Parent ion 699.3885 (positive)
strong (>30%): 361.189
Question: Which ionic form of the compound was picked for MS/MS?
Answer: [2M+Na]+
Question: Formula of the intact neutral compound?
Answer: C21H26N2O2
Question: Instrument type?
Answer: Bruker timsTOF Pro 2
Question: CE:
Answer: stepped 20/40/60 eV
Question: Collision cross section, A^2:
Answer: 261.1
